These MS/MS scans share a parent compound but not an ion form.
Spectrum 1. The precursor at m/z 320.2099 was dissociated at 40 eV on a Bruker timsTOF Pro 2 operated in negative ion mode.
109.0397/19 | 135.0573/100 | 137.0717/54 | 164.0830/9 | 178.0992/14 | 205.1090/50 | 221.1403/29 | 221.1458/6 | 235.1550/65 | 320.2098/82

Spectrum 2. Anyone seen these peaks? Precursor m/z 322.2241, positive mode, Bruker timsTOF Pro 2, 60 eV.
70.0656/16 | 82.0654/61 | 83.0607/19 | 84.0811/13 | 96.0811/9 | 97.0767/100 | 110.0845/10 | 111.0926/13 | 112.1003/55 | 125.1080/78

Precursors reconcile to 321.2172 from 320.2099 as [M-H]-; 321.2168 from 322.2241 as [M+H]+.
{"formula": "C16H27N5O2", "fragments": "from the [M-H]- precursor, 135.0573 C7H7N2O-", "smiles": "Cc1cc(O)nc(C(C)N2CCN(CC(=O)NC(C)C)CC2)n1"}
